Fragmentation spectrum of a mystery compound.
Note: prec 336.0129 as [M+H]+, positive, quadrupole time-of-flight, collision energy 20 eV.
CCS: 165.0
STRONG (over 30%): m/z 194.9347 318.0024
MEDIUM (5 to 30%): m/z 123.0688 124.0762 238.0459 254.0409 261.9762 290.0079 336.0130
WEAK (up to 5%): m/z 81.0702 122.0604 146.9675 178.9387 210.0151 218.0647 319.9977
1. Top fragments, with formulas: 318.0024 C12H13ClNO3S2+; 290.0079 C11H13ClNO2S2+; 194.9347 C5H4ClO2S2+; 124.0762 C7H10NO+; 123.0688 C7H9NO+
2. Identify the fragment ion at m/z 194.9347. C5H4ClO2S2+
3. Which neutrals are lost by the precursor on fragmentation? H2O (water) to 318.0024, CH2O2 (formic acid (or H2O + CO)) to 290.0079
4. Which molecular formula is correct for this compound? C12H14ClNO4S2
5. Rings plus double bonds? 6
6. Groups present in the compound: carboxylic acid, sulfonamide, pyrrolidine, thiophene, aryl chloride
7. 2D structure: Cc1cc(S(=O)(=O)N2C3CCC2C(C(=O)O)C3)sc1Cl
